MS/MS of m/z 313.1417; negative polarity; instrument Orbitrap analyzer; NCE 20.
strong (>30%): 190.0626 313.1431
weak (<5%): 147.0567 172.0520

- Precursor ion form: [M-H]-
- Determine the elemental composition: C15H18N6O2
- Structure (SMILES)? CC(C)c1n[nH]c(CNC(=O)c2ccc3[nH]c(=O)n(C)c3c2)n1
